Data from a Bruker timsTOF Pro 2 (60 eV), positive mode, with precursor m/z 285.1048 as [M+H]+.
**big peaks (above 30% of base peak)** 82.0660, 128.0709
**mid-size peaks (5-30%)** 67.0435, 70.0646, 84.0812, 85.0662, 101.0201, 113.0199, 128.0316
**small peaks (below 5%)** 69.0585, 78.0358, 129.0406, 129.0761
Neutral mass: 284.0972
What's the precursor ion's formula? C13H15F2N2O3+
Label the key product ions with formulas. 128.0709 C6H10NO2+, 128.0316 C6H4F2N+, 84.0812 C5H10N+, 82.0660 C5H8N+, 67.0435 C4H5N+
The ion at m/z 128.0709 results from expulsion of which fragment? C7H5F2NO
Which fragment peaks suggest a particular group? 70.0646 = pyrrolinium (proline/pyrrolidine immonium)
Molecular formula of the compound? C13H14F2N2O3
Structure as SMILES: COC(=O)N1CCCC1C(=O)Nc1ccc(F)c(F)c1
